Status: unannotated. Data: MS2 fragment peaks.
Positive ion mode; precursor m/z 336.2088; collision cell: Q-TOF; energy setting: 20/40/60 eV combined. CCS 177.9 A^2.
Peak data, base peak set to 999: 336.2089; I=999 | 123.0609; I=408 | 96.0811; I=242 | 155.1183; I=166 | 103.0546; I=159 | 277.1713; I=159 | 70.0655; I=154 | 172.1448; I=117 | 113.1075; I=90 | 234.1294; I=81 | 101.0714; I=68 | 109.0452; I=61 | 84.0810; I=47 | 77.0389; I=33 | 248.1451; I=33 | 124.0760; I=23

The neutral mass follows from [M+H]+ as 336.2088 - 1.0073 = 335.2015 Da.
21 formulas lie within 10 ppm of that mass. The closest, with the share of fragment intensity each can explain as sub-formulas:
C18H26FN3O2 +1.8 ppm, 100%
C11H23F2N9O +6.4 ppm, 91%
C14H22FN9 +9.9 ppm, 74%
Formula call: C18H26FN3O2 | +1.8 ppm | RDBE 7
Major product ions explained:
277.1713 C16H22FN2O+, loss of C2H5NO
155.1183 C8H15N2O+, loss of C10H12FNO
123.0609 C8H8F+, loss of C10H19N3O2
103.0546 C8H7+, loss of C10H20FN3O2
96.0811 C6H10N+, loss of C12H17FN2O2
Substructure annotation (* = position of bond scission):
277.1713 *CN1CCC(NC(=O)CC(C)c2ccccc2F)CC1
155.1183 *C1CCN(CC(=O)NC)CC1
123.0609 *C(C)c1ccccc1F
103.0546 *c1ccccc1C(*)C
Matched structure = 3-(2-fluorophenyl)-N-{1-[(methylcarbamoyl)methyl]piperidin-4-yl}butanamide, C18H26FN3O2, CNC(=O)CN1CCC(NC(=O)CC(C)c2ccccc2F)CC1
